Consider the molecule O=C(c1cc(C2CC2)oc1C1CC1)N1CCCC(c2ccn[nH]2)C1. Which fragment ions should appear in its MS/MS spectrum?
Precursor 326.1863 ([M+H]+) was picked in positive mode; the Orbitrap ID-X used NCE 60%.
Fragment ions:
> 55.0178 [6]
> 69.0334 [36]
> 79.0541 [33]
> 91.0541 [100]
> 95.0491 [8]
> 103.0541 [14]
> 105.0698 [79]
> 107.0490 [9]
> 117.0698 [20]
> 119.0855 [27]
> 128.0620 [5]
> 129.0699 [7]
> 132.0569 [9]
> 133.0761 [4]
> 147.0804 [45]
> 175.0756 [7]
